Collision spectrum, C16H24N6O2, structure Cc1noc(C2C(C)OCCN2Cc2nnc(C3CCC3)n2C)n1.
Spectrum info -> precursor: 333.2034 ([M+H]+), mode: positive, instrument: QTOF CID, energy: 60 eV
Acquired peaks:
{68.0499, 6} [C4H6N+], {69.0451, 23} [C3H5N2+], {83.0243, 2} [C3H3N2O+], {84.0449, 8} [C4H6NO+], {110.0716, 4} [C5H8N3+], {112.0761, 100} [C6H10NO+], {122.0719, 20} [C6H8N3+], {124.0868, 4} [C6H10N3+]
CCS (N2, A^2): 176.8
